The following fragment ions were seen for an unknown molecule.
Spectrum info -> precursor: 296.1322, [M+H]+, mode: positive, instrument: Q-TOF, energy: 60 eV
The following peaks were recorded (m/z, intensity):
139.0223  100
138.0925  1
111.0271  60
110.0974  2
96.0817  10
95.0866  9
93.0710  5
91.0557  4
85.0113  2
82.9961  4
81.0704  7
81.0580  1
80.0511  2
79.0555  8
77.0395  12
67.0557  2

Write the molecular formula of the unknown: C15H21NO3S
Connectivity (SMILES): Cc1scc(C(=O)N2CCCC(CCC(=O)O)C2)c1C
Name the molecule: 3-[1-(4,5-dimethylthiophene-3-carbonyl)piperidin-3-yl]propanoic acid
